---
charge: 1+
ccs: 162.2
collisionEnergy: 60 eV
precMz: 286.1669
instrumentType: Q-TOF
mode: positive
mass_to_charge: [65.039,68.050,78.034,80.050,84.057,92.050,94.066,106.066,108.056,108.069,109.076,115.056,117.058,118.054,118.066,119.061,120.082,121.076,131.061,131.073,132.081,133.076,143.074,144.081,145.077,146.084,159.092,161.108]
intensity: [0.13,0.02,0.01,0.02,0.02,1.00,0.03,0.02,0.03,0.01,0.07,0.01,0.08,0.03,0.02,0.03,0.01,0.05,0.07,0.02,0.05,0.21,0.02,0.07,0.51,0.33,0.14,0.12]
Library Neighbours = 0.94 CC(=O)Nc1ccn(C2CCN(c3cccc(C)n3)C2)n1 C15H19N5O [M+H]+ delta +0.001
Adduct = [M+H]+
Candidate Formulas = C15H19N5O (+2.3 ppm), C15H27NS2 (+4.0 ppm), C12H23N5OS (-9.5 ppm); 14 CHNOPSFCl formulas within 10 ppm
Formula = C15H19N5O
Fragments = 161.108 C10H13N2+, 159.092 C10H11N2+, 146.084 C9H10N2+, 145.077 C9H9N2+, 133.076 C8H9N2+, 117.058 C8H7N+, 109.076 C6H9N2+, 92.050 C6H6N+
Smiles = C1(n2ccc(NC(C)=O)n2)CCN(c2cc(C)ccn2)C1
